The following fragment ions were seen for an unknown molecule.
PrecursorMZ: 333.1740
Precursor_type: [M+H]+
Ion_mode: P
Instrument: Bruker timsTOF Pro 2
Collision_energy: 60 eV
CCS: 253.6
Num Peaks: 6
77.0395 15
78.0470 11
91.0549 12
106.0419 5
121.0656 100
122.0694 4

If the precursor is [M+H]+, then M = 333.1740 - 1.0073 = 332.1667 Da.
The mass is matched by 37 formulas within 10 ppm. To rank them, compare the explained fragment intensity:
C17H24N4OS -1.1 ppm, 100%
C14H22F2N4O3 +2.2 ppm, 100%
C13H24N4O6 -8.6 ppm, 100%
C20H20N4O +9.1 ppm, 100%
While C17H24N4OS and C13H24N4O6 explain an equal share of the peaks, the assignment goes to C17H24N4OS (-1.1 ppm, RDBE 8).
Interpreting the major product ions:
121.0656 C8H9O+, loss of C9H16N4S; methoxybenzyl
91.0549 C7H7+, loss of C10H18N4OS; benzyl/tropylium
78.0470 C6H6+, loss of C11H19N4OS
77.0395 C6H5+, loss of C11H20N4OS; phenyl
ID: COc1ccc(CN2CCC(CNc3nnc(C)s3)CC2)cc1  FORMULA: C17H24N4OS
